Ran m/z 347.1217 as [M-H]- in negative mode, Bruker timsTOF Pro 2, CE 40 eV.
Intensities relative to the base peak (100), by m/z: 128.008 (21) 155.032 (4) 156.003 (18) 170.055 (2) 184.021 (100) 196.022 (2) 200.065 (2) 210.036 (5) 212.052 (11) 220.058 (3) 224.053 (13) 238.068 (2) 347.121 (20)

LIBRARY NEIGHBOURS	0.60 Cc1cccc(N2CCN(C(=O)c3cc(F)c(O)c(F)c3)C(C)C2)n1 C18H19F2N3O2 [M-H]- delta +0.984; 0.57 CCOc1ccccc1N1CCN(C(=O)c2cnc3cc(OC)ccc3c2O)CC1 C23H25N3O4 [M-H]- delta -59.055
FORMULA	C18H18F2N2O3
GROUPS	amide; phenol; benzene ring; pyridine; aryl fluoride
SMILES	O=C(c1cc(F)c(O)c(F)c1)N(Cc1ccncc1)CC1CCCO1
